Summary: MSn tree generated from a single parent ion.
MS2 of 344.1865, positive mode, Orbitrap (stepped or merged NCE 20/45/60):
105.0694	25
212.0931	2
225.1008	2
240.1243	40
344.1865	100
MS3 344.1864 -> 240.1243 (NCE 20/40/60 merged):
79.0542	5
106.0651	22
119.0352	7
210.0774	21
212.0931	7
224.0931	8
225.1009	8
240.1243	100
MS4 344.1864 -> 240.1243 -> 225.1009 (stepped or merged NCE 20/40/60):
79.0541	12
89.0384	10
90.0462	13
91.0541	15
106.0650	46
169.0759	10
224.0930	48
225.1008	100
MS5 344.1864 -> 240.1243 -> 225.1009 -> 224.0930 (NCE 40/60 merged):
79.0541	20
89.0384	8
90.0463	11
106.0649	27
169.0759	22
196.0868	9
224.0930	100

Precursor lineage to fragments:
C21H22N5+ -(C8H8)-> C13H14N5+ -(CH3)-> C12H11N5+ -(H)-> C12H10N5+
Precursor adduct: [M+H]+
What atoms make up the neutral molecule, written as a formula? C21H21N5
Elucidated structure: CCc1ccc(Nc2ncnc3c2cnn3Cc2ccc(C)cc2)cc1
